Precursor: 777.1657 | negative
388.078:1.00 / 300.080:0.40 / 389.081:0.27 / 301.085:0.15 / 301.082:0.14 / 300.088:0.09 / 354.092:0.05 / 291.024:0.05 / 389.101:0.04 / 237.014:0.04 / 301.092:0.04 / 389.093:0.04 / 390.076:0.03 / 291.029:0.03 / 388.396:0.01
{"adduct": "[2M-H]-", "neutral_mass": "389.0868", "formula": "C18H19N3O3S2", "smiles": "CC(Sc1nc2sc3c(c2c(=O)[nH]1)CCCC3)C(=O)NCc1ccco1", "instrument": "Bruker timsTOF Pro 2", "collision_energy": "stepped 20/40/60 eV"}
